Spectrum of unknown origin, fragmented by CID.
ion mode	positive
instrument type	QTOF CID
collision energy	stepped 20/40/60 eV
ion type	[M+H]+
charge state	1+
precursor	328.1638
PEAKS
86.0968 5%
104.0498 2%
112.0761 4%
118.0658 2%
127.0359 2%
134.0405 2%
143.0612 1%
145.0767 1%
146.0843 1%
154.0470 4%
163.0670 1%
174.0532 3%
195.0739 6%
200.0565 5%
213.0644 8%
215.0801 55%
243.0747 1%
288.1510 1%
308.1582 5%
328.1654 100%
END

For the [M+H]+ case the neutral comes to 328.1638 - 1.0073 = 327.1565 Da.
Within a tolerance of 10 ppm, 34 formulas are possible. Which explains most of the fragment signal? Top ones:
C16H20F3N3O +2.1 ppm, 99%
C14H17N9O +2.8 ppm, 82%
C13H21N5O5 +6.9 ppm, 80%
Flag: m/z 308.1582 has no C14H17N9O-derived formula; C16H20F3N3O gives C16H20F2N3O+.
Top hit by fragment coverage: C16H20F3N3O [+2.1 ppm, RDBE 7]
Product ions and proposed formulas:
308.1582 C16H20F2N3O+, loss of hydrogen fluoride (FH)
215.0801 C10H10F3N2+, loss of C6H11NO
213.0644 C10H8F3N2+, loss of C6H13NO
200.0565 C9H7F3N2+, loss of C7H14NO
86.0968 C5H12N+, loss of C11H9F3N2O
The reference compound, O=C(C1CCc2nc(C)nc(C(F)(F)F)c2C1)N1CCCCC1, has the formula C16H20F3N3O.
